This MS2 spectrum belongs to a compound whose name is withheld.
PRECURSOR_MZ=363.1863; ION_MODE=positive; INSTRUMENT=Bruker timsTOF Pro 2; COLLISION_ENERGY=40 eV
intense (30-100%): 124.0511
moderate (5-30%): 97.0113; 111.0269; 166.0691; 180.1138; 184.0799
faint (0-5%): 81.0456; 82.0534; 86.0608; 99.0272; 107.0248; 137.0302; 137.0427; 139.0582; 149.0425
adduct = [M+H]+
formula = C18H26N4O2S
smiles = CCC(C)n1ncc(NC(=O)N2CC(C)OC(c3ccsc3)C2)c1C
